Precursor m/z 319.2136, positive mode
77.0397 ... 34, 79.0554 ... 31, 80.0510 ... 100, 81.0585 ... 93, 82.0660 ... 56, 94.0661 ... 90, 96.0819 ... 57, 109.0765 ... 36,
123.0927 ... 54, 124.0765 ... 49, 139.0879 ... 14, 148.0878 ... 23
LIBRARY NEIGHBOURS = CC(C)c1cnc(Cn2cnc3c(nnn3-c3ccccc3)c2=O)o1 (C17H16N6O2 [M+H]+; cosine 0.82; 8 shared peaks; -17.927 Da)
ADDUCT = [M+H]+
CANDIDATE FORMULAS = C10H26N10S (+0.2 ppm), C17H26N4O2 (+2.3 ppm), C15H31N2O3P (-2.8 ppm), C16H31ClN2O2 (-3.4 ppm), C14H27F5N2 (-9.8 ppm); 13 CHNOPSFCl formulas within 10 ppm
FORMULA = C17H26N4O2
FRAGMENTS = 124.0765 C7H10NO+; 123.0927 C7H11N2+; 109.0765 C6H9N2+; 96.0819 C6H10N+; 94.0661 C6H8N+; 82.0660 C5H8N+; 81.0585 C5H7N+; 80.0510 C5H6N+
SMILES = c1(Cn2nc(C)c(C3COCCN3C)c2C)ncc(C(C)C)o1
INSTRUMENT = Bruker timsTOF Pro 2
COLLISION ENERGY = 60 eV
CCS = 184.1
